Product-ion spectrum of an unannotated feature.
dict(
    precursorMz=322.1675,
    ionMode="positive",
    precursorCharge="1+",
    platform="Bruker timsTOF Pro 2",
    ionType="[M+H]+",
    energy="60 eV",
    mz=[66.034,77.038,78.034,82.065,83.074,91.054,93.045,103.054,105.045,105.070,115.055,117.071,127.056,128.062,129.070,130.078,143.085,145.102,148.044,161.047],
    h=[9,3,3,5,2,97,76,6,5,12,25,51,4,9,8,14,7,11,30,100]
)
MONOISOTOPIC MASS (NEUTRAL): 321.1590
What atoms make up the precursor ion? C18H20N5O+
Major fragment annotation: 161.047 C7H5N4O+; 145.102 C11H13+; 130.078 C10H10+; 117.071 C9H9+; 115.055 C9H7+; 105.070 C8H9+; 93.045 C5H5N2+; 91.054 C7H7+
Which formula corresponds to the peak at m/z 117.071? C9H9+
Product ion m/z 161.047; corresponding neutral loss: C11H15N
What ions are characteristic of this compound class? 91.054 = benzyl/tropylium
Proposed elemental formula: C18H19N5O
RDBE: 12
Which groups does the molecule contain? urea, benzene ring, pyridine, pyrrolidine
Substance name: 3-benzyl-N-{[1,2,4]triazolo[4,3-a]pyridin-3-yl}pyrrolidine-1-carboxamide
Elucidated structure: O=C(Nc1nnc2ccccn12)N1CCC(Cc2ccccc2)C1
